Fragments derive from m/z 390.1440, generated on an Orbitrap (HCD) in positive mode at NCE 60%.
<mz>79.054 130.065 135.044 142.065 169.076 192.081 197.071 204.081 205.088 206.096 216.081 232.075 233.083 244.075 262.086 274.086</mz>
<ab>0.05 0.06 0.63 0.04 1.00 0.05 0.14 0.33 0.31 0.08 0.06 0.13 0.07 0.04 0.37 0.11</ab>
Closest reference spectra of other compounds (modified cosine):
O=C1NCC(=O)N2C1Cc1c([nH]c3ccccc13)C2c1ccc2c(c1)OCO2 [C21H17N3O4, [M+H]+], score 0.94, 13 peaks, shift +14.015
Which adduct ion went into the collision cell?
[M+H]+
How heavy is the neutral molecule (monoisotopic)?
389.1376
Formulas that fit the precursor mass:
C16H28N3O2PS2 (+1.7 ppm), C22H19N3O4 (-2.1 ppm), C15H33ClNO2PS2 (-3.0 ppm), C16H25Cl2N5O2 (-4.6 ppm); 57 CHNOPSFCl formulas within 5 ppm
Deduce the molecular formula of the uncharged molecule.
C22H19N3O4
Annotate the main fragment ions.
274.086 C18H12NO2+; 262.086 C17H12NO2+; 232.075 C16H10NO+; 205.088 C15H11N+; 204.081 C15H10N+; 197.071 C12H9N2O+; 169.076 C11H9N2+; 135.044 C8H7O2+
Compound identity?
Tadalafil
Candidate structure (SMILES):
CN1CC(=O)N2C(Cc3c([nH]c4ccccc34)C2c2ccc3c(c2)OCO3)C1=O
